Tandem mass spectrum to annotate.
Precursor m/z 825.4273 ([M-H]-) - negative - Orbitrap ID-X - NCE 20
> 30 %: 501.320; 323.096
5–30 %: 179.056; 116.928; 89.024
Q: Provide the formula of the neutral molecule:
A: C42H66O16
Q: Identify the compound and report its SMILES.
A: CC1CCC2(C(=O)OC3OC(COC4OC(CO)C(O)C(O)C4O)C(O)C(O)C3O)CCC3(C)C(=CCC4C5(C)CCC(O)C(C)(C(=O)O)C5CCC43C)C2C1(C)O
